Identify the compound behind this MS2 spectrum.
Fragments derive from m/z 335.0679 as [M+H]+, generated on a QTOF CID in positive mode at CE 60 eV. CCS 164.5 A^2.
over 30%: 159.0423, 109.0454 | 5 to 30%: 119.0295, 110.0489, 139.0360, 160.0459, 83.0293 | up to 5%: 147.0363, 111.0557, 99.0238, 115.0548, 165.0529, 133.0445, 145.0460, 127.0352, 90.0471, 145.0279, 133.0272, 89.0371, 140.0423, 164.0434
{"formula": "C13H13F3N2O3S", "smiles": "Cc1noc(NS(=O)(=O)Cc2cccc(C(F)(F)F)c2)c1C", "name": "N-(3,4-dimethyl-1,2-oxazol-5-yl)-1-[3-(trifluoromethyl)phenyl]methanesulfonamide"}
